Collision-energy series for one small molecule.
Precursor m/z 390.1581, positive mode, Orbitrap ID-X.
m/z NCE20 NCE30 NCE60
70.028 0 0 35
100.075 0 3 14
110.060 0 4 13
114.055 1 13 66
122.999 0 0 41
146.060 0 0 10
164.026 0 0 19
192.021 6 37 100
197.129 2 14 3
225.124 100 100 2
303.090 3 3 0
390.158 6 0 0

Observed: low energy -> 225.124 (C11H17N2O3+) base peak; high energy -> 192.021 (C10H7ClNO+) base peak.
adduct	[M+H]+
fragments	225.124 C11H17N2O3+, 197.129 C10H17N2O2+, 192.021 C10H7ClNO+, 164.026 C9H7ClN+, 114.055 C5H8NO2+, 110.060 C6H8NO+, 100.075 C5H10NO+, 70.028 C3H4NO+
formula	C20H24ClN3O3
smiles	Cn1c(C(=O)N2CCCC(C(=O)N3CCOCC3)C2)c(Cl)c2ccccc21
